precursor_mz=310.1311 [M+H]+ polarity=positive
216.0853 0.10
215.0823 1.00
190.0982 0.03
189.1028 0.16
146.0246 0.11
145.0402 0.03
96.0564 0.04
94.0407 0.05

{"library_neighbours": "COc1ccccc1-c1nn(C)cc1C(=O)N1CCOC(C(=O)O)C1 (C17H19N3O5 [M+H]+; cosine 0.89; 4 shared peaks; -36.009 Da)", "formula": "C16H15N5O2", "fragments": "215.0823 C12H11N2O2+, 189.1028 C11H13N2O+, 96.0564 C4H6N3+, 94.0407 C4H4N3+", "smiles": "Cc1nc(-c2ccc(NC(=O)c3nccnc3N)cc2)oc1C", "instrument": "Bruker timsTOF Pro 2", "collision_energy": "40 eV"}
